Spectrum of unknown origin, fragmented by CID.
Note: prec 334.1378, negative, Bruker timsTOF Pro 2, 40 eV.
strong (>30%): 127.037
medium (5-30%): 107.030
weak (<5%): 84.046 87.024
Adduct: [M-H]-
Neutral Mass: 335.1445
Precursor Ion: C17H18F2N3O2-
Fragments: 127.037 C7H5F2-, 107.030 C7H4F-, 87.024 C7H3-
Formula: C17H19F2N3O2
Rdbe: 9
Groups: amide, benzene ring, pyrazole, aryl fluoride
Name: (2R,3R)-N-[2-(3,5-difluorophenyl)ethyl]-2-(1-methyl-1H-pyrazol-5-yl)oxolane-3-carboxamide
Smiles: Cn1nccc1C1OCCC1C(=O)NCCc1cc(F)cc(F)c1
